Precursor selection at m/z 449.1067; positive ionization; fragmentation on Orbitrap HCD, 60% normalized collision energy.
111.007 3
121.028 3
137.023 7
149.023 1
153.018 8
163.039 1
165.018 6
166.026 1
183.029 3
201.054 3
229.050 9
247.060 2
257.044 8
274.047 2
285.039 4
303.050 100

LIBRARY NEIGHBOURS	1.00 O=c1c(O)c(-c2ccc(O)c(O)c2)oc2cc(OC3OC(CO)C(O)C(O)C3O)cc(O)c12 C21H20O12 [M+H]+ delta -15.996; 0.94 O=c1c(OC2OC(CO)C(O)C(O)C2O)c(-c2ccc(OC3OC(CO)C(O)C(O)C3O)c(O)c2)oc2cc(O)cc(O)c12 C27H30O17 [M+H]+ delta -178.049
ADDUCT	[M+H]+
FORMULA	C21H20O11
PRECURSOR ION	C21H21O11+
DIAGNOSTIC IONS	153.018 = flavonoid A-ring RDA ion (1,3A+)
NP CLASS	Shikimates and Phenylpropanoids; Flavonoids; Flavonols
SMILES	o1c(-c2ccc(O)c(O)c2)c(O)c(=O)c2c(O)cc(OC3OC(C)C(O)C(O)C3O)cc12
NAME	Vincetoxicoside B
REPORTED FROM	Hypericum japonicum, Arabidopsis thaliana
